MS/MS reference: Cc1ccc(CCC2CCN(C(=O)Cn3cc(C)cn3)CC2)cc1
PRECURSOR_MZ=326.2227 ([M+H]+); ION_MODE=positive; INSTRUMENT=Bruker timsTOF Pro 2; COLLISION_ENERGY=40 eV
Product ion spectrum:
             mass/charge    RelativeIntensity (%)               Annotation
                  68.050                        2                   C4H6N+
                  70.065                        6                   C4H8N+
                  84.081                        2                  C5H10N+
                  95.061                      100                  C5H7N2+
                 105.070                       41                    C8H9+
                 110.096                        2                  C7H12N+
                 112.113                        3                  C7H14N+
                 119.086                        7                   C9H11+
                 131.086                        6                  C10H11+
                 145.102                        2                  C11H13+
                 159.116                        2                  C12H15+
                 202.160                       27                 C14H20N+
                 204.175                       18                 C14H22N+
                 216.175                       37                 C15H22N+
                 244.169                        5                C16H22NO+
                 326.222                        8               C20H28N3O+
